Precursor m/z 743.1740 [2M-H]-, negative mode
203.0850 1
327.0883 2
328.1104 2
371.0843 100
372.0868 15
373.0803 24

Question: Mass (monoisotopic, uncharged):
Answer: 372.0911
Question: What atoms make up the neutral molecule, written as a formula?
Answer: C16H21ClN2O4S
Question: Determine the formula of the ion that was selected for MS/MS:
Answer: C32H41Cl2N4O8S2-
Question: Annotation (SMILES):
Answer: C=CCN1CCC(NS(=O)(=O)c2cc(Cl)cc(C(=O)O)c2C)CC1
Question: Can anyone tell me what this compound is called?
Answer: 5-chloro-2-methyl-3-{[1-(prop-2-en-1-yl)piperidin-4-yl]sulfamoyl}benzoic acid
Question: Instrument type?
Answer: Bruker timsTOF Pro 2
Question: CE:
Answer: 20 eV
Question: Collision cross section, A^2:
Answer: 256.0
